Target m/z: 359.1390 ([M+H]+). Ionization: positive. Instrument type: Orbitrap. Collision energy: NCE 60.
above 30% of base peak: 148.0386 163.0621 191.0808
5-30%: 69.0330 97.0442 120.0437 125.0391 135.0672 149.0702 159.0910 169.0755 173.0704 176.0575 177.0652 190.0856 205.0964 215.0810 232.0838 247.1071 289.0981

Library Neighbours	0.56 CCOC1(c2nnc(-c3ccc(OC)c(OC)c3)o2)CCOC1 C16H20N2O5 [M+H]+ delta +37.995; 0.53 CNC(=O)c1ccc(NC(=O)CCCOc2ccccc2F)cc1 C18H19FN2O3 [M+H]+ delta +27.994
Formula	C19H19FN2O4
Smiles	COc1ccc(NC(=O)COc2ccccc2F)cc1N1CCCC1=O
